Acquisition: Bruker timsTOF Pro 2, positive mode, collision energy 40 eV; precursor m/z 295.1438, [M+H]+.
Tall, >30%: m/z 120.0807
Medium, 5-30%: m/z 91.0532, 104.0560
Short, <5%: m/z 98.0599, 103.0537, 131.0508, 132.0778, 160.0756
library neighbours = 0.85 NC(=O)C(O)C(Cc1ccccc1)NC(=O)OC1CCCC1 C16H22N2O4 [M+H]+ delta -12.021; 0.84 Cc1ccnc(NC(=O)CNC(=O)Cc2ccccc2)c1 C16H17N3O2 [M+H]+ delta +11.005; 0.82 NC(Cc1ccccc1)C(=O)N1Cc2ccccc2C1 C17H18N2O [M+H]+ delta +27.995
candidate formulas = C18H18N2O2 (-1.0 ppm), C10H22N4O4S (+1.2 ppm), C13H18F4N2O (+3.4 ppm), C10H19FN4O5 (+8.8 ppm); 25 CHNOPSFCl formulas within 10 ppm
formula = C18H18N2O2
fragments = 160.0756 C10H10NO+, 131.0508 C9H7O+, 120.0807 C8H10N+, 103.0537 C8H7+, 91.0532 C7H7+
diagnostic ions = 91.0532 = benzyl/tropylium
rdbe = 11
smiles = O=C(Cc1ccccc1)NCC(=O)N1CCc2ccccc21
